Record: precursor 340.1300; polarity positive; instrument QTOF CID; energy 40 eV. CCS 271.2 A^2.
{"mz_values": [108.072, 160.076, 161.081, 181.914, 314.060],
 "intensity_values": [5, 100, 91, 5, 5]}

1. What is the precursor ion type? [M+H]+
2. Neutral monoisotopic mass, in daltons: 339.1219
3. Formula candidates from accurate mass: C12H22ClF4NO3 (+0.9 ppm), C18H17N3O4 (+2.4 ppm), C11H14FN9O3 (+7.0 ppm); 61 CHNOPSFCl formulas within 10 ppm
4. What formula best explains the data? C18H17N3O4
5. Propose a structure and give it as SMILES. Cc1cc([N+](=O)[O-])ccc1C(=O)NC(C)c1ccc2c(c1)CC(=O)N2
